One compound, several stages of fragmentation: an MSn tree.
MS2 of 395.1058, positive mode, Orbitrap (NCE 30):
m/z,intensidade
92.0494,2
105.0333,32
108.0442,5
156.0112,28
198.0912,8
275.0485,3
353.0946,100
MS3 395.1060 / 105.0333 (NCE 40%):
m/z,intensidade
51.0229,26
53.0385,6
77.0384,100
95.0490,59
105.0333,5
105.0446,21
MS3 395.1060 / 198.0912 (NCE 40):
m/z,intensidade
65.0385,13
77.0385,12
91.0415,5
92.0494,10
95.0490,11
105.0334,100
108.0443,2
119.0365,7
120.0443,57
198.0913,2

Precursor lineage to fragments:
C21H19N2O4S+, minus C14H14N2O3S gives C7H5O+
C21H19N2O4S+, minus C8H7NO3S gives C13H12NO+
{"adduct": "[M+H]+", "formula": "C21H18N2O4S", "smiles": "CC(=O)Nc1ccc(S(=O)(=O)Nc2ccc(C(=O)c3ccccc3)cc2)cc1"}
